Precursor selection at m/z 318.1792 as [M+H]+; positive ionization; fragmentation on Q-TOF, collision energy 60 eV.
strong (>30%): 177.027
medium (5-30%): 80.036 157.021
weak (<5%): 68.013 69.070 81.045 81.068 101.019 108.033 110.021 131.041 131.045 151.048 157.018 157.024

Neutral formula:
C15H22F3N3O
Molecular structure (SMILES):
CC1(C)CCCC1CCNC(=O)c1cnn(CC(F)(F)F)c1
